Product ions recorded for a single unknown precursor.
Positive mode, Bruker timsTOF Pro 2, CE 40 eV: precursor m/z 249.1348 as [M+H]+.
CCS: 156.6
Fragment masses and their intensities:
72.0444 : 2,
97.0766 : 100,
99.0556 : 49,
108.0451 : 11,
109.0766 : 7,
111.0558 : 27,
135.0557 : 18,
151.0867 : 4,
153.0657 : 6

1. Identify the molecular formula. C12H16N4O2
2. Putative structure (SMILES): c1(C)cc(NC(=O)CCn2nc(C)cc2C)no1
3. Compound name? 3-(3,5-dimethyl-1H-pyrazol-1-yl)-N-(5-methyl-1,2-oxazol-3-yl)propanamide
